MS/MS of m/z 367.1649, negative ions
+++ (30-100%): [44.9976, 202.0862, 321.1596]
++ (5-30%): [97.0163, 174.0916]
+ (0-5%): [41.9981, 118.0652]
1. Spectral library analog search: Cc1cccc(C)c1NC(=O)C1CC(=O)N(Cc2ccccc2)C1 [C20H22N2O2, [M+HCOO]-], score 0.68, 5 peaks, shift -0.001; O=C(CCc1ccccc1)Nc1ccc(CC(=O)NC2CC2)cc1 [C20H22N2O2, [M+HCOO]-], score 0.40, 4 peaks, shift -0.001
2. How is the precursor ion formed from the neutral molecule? [M+HCOO]-
3. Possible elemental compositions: C18H21F3N2 (+3.1 ppm), C16H18N8 (+3.9 ppm), C20H22N2O2 (-4.4 ppm), C12H23FN4O5 (+4.5 ppm), C11H24FN6O2P (-4.8 ppm); 16 CHNOPSFCl formulas within 5 ppm
4. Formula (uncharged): C20H22N2O2
5. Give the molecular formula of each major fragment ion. 321.1596 C20H21N2O2-, 202.0862 C12H12NO2-, 174.0916 C11H12NO-, 97.0163 C4H3NO2-
6. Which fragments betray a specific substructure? 41.9981 = cyanate
7. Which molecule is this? 1-(4-methylphenyl)-5-oxo-N-(1-phenylethyl)pyrrolidine-3-carboxamide
8. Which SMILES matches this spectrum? Cc1ccc(N2CC(C(=O)NC(C)c3ccccc3)CC2=O)cc1
9. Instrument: Orbitrap ID-X
10. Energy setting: NCE 15/20/60 merged
